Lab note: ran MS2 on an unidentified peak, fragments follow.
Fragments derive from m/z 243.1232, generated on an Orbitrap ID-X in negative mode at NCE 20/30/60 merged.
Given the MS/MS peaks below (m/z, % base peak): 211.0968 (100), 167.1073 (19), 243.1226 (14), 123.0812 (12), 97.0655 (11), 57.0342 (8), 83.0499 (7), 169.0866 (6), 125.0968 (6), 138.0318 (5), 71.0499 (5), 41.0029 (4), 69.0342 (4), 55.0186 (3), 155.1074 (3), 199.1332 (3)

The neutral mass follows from [M-H]- as 243.1232 + 1.0073 = 244.1305 Da.
Formula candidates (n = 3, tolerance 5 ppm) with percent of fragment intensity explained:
C12H20O5 -2.4 ppm, 100%
C8H16F4N4 -2.6 ppm, 0%
C13H21FOS +3.1 ppm, 31%
The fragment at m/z 167.1073 argues against C13H21FOS, since only C12H20O5 gives a fit, namely C10H15O2-.
Scoring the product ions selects C12H20O5 (mass error -2.4 ppm, RDBE 3).
Sub-formulas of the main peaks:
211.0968 C11H15O4-, loss of methanol (CH4O)
169.0866 C9H13O3-, loss of C3H6O2 (methyl acetate or propionic acid)
167.1073 C10H15O2-, loss of C2H4O3
123.0812 C8H11O-, loss of C4H8O4
97.0655 C6H9O-, loss of C6H10O4
83.0499 C5H7O-, loss of C7H12O4
57.0342 C3H5O-, loss of C9H14O4
The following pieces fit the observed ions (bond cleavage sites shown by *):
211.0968 *C(=O)C(CCCCC(C)O)C(=C)C(=O)O
83.0499 *CCCCC(*)O
57.0342 *CC(C)O
Answer: 8-hydroxy-3-methoxycarbonyl-2-methylidenenonanoic acid; C12H20O5; C(=C)(C(=O)O)C(CCCCC(C)O)C(=O)OC
